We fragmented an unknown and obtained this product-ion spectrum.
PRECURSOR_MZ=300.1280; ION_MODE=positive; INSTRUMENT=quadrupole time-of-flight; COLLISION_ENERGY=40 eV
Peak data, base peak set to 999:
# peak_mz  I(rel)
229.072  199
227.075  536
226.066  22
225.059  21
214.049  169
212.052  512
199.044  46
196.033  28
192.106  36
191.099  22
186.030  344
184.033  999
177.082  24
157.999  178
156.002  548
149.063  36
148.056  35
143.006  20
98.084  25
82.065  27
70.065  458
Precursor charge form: [M+H]+. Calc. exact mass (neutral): 299.1201. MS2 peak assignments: 227.075 C11H13ClFN2+; 184.033 C9H8ClFN+; 156.002 C7H4ClFN+. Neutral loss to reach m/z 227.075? C3H7NO. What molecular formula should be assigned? C14H19ClFN3O. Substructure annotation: amide; tertiary amine; aniline nitrogen; benzene ring; piperazine; aryl fluoride; aryl chloride. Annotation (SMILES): CNC(=O)CCN1CCN(c2ccc(F)cc2Cl)CC1.
